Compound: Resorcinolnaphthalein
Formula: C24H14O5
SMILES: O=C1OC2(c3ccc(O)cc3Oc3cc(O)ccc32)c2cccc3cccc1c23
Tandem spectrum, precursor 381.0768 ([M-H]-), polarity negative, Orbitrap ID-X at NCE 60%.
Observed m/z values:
mz,intensity,formula
267.0806,91,
291.0805,84,C22H11O-
319.0749,79,C23H11O2-
335.0697,999,C23H11O3-
336.0777,216,C23H12O3-
